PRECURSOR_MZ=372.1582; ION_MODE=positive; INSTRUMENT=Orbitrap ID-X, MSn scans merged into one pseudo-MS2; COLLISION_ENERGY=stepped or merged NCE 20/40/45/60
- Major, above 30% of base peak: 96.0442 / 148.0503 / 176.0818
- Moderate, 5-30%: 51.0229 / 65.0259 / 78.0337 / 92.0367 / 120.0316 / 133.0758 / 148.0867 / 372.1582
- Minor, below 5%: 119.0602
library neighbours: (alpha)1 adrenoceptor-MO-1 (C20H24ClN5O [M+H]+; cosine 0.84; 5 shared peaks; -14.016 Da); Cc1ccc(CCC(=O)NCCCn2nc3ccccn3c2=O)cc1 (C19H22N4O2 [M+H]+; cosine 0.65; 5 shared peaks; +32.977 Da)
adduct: [M+H]+
formula: C19H22ClN5O
precursor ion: C19H23ClN5O+
smiles: O=c1n(CCCN2CCN(c3cccc(Cl)c3)CC2)nc2ccccn12
name: trazodone
